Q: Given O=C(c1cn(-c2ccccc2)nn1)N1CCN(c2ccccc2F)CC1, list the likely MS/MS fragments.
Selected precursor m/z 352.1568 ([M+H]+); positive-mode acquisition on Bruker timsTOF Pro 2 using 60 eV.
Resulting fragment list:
77.0394:32.2
89.0389:10.6
91.0548:35.8
104.0499:15.5
115.0546:10.7
116.0506:30.9
117.0574:28.1
118.0656:23.6
122.0410:24.5
128.0507:18.2
144.0450:27.2
146.0608:100.0
